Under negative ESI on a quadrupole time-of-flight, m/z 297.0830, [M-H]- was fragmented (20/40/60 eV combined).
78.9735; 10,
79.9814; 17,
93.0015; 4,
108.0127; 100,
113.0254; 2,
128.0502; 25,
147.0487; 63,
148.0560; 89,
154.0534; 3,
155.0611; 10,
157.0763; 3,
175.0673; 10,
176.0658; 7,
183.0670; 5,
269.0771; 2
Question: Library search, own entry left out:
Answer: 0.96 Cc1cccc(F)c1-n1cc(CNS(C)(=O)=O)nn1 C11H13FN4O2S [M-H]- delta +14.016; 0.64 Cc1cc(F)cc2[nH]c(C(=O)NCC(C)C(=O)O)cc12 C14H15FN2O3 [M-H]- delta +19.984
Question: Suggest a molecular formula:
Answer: C12H15FN4O2S
Question: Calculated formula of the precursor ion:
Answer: C12H14FN4O2S-
Question: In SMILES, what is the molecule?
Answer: CCS(=O)(=O)NCc1cn(-c2c(C)cccc2F)nn1
